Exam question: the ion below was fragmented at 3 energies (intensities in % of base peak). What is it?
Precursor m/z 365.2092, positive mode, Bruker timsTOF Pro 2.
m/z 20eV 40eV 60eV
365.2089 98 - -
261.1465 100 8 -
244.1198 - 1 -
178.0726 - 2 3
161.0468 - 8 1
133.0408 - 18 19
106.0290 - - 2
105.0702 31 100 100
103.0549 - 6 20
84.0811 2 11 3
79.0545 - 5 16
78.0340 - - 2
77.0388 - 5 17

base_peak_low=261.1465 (C12H17N6O+); base_peak_high=105.0702 (C8H9+)
1. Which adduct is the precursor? [M+H]+
2. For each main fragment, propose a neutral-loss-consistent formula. 261.1465 C12H17N6O+; 105.0702 C8H9+; 103.0549 C8H7+; 84.0811 C5H10N+; 79.0545 C6H7+; 77.0388 C6H5+
3. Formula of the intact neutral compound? C20H24N6O
4. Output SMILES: N1(C(C)c2ccccc2)CCC(NC(=O)c2cnc3c(c2)nnn3C)CC1
